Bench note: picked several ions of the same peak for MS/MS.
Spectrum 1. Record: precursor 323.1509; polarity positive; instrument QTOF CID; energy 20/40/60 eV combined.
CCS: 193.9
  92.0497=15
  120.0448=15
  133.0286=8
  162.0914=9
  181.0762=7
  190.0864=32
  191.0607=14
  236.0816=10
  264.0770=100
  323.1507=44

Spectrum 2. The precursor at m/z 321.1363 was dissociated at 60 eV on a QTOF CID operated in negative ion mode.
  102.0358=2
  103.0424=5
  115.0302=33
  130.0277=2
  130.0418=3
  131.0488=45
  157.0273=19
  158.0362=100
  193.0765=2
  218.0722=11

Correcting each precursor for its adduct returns 322.1436 from 323.1509 as [M+H]+; 322.1436 from 321.1363 as [M-H]-.
{"formula": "C18H18N4O2", "fragments": "from the [M+H]+ precursor, 264.0770 C15H10N3O2+; 236.0816 C14H10N3O+; 190.0864 C11H12NO2+; 120.0448 C7H6NO+; 92.0497 C6H6N+", "name": "N1-(1H-indazol-7-yl)-N3-propylbenzene-1,3-dicarboxamide", "smiles": "c1ccc(C(=O)Nc2cccc3cn[nH]c23)cc1C(=O)NCCC"}
